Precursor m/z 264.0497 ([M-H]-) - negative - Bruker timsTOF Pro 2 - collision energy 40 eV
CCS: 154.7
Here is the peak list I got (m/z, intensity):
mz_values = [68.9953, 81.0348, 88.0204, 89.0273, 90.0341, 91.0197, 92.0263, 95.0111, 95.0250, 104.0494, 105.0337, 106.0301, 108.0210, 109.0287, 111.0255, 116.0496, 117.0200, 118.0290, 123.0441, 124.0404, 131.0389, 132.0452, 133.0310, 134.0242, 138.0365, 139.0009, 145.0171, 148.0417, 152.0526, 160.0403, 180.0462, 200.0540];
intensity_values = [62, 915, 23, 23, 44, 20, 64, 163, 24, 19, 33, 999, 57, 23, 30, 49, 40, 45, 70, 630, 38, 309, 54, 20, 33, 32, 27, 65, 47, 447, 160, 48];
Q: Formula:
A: C10H10F3NO4
Q: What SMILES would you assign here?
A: Cc1ccc(C(=O)NC(CC(=O)O)C(F)(F)F)o1
